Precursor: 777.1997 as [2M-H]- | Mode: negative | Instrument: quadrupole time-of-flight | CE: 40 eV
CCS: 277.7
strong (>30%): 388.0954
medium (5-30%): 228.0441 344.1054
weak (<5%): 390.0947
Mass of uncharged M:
389.1030
What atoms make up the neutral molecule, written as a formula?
C20H20ClNO5
Assigned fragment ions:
388.0954 C20H19ClNO5-; 344.1054 C19H19ClNO3-; 228.0441 C10H11ClNO3-
Best-matching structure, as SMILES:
CCOc1c(Cl)cc(C(=O)NC2(C(=O)O)Cc3ccccc3C2)cc1OC
